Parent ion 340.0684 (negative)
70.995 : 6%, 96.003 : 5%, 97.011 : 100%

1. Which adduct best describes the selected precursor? [M-H]-
2. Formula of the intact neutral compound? C15H19NO4S2
3. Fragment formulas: 97.011 C5H5S-; 96.003 C5H4S-
4. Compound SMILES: C(OC)C(NS(=O)(=O)c1sccc1C)c1cccc(OC)c1
5. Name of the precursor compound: N-[2-methoxy-1-(3-methoxyphenyl)ethyl]-3-methylthiophene-2-sulfonamide
6. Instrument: Bruker timsTOF Pro 2
7. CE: 60 eV
8. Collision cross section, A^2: 185.1
